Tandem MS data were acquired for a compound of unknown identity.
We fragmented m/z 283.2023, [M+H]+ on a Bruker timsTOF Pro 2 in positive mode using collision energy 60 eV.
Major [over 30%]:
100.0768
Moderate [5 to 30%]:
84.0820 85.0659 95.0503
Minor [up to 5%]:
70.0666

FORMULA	C15H26N2O3
SMILES	O=C(N1CCC(CN2CCOCC2)C1)C1(O)CCCC1
